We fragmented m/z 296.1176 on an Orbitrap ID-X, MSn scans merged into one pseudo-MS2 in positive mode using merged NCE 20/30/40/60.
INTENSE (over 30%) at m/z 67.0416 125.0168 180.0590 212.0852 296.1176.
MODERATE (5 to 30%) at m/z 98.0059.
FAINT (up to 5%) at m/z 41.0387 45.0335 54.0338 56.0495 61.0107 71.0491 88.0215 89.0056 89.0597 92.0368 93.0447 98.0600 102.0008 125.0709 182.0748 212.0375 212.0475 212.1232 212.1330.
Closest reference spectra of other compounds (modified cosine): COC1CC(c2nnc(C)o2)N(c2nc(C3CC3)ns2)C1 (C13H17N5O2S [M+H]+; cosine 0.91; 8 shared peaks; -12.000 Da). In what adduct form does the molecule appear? [M+H]+. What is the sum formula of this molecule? C12H17N5O2S. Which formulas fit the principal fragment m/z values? 212.0852 C9H14N3OS+; 180.0590 C8H10N3S+; 67.0416 C4H5N+. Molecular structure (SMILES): CCc1nsc(N2CC(OC)CC2c2nnc(C)o2)n1.
